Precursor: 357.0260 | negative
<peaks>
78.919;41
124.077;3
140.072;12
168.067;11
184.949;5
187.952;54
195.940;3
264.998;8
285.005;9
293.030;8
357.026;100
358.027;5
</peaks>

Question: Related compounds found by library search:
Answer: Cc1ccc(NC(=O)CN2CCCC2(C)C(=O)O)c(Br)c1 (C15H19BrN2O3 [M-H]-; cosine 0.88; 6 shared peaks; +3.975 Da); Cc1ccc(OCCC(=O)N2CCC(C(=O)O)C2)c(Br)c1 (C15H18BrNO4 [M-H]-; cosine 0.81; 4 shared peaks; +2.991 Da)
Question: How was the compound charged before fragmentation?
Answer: [M-H]-
Question: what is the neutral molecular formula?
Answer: C14H16BrFN2O3
Question: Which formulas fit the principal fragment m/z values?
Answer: 187.952 C6H4BrFN-; 140.072 C7H10NO2-; 78.919 Br-
Question: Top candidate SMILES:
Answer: C1CCC(C)(C(=O)O)N1CC(=O)Nc1ccc(Br)cc1F
Question: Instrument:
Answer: Bruker timsTOF Pro 2
Question: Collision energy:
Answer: stepped 20/40/60 eV
Question: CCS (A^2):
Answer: 173.5
